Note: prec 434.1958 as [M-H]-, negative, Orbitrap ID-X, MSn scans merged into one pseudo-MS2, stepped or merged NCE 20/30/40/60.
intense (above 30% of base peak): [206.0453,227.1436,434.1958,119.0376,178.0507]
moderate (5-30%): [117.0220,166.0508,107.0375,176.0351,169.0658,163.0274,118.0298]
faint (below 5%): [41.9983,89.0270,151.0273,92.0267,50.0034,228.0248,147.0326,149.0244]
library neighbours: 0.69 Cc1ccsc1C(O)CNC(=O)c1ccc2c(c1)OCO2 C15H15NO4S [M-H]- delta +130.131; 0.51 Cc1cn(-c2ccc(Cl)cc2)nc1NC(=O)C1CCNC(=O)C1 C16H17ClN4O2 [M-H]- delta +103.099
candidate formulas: C17H34ClF3N3O2P (+0.3 ppm), C16H35FNO9P (-0.6 ppm), C26H29NO5 (-3.4 ppm), C22H33N3O2S2 (+3.8 ppm); 63 CHNOPSFCl formulas within 5 ppm
formula: C26H29NO5
fragments: 227.1436 C16H19O-; 206.0453 C10H8NO4-; 178.0507 C9H8NO3-; 176.0351 C9H6NO3-; 166.0508 C8H8NO3-; 119.0376 C7H5NO-; 117.0220 C7H3NO-; 107.0375 C6H5NO-
class: Benzenoids > Benzene and substituted derivatives > Benzoic acids and derivatives
smiles: COC(=O)c1ccc(O)c(NC(=O)COc2ccc(C34CC5CC(CC(C5)C3)C4)cc2)c1
